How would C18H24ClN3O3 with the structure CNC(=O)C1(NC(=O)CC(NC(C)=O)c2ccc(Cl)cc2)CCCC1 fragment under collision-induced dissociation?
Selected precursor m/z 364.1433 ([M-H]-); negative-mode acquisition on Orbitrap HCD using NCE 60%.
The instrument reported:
major (> 30 %): 41.9983 [CNO-],58.0296 [C2H4NO-],141.1035 [C7H13N2O-],167.0828 [C8H11N2O2-]
moderate (5–30 %): 82.0661 [C5H8N-],110.0612 [C6H8NO-],124.0769 [C7H10NO-],125.0164 [C7H6Cl-],138.0437,147.0930 [C9H11N2-],175.0882 [C10H11N2O-],246.0700 [C14H13ClNO-]
